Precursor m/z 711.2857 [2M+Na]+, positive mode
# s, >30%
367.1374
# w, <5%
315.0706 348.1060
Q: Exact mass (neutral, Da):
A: 344.1485
Q: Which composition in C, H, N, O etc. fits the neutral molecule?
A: C17H20N4O4
Q: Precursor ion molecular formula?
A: C34H40N8NaO8+
Q: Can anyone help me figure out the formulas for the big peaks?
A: 367.1374 C17H20N4NaO4+
Q: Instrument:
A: Bruker timsTOF Pro 2
Q: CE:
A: 20 eV
Q: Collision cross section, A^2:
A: 267.5
